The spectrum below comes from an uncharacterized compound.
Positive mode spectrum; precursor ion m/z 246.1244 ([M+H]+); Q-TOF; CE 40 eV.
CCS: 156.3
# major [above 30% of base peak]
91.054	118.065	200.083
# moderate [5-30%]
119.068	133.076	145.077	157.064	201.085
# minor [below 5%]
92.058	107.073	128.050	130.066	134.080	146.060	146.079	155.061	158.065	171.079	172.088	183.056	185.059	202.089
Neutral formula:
C13H15N3O2
What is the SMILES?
CCOC(=O)c1ncn(-c2ccc(C)cc2)c1N
